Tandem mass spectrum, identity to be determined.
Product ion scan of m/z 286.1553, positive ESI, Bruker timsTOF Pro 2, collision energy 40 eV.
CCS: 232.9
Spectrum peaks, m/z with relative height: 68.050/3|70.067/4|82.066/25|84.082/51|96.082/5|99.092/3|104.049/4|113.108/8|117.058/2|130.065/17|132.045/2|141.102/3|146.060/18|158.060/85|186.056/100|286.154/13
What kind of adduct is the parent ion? [M+H]+. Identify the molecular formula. C16H19N3O2. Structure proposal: NC1CCCN(C(=O)Cn2ccc(=O)c3ccccc32)C1.
